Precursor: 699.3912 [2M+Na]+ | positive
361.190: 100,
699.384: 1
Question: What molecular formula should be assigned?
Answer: C18H27FN2O3
Question: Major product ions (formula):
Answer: 361.190 C18H27FN2NaO3+
Question: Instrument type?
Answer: Bruker timsTOF Pro 2
Question: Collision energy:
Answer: 20 eV
Question: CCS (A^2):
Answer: 256.4
